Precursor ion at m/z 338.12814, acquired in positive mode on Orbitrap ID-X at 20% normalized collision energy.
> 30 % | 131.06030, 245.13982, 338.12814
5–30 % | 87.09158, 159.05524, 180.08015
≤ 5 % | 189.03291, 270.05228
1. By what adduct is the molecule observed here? [M+H]+
2. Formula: C14H19N5O3S
3. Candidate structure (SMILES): CNS(=O)(=O)N1CCN(C(=O)Cc2c[nH]c3ncccc23)CC1
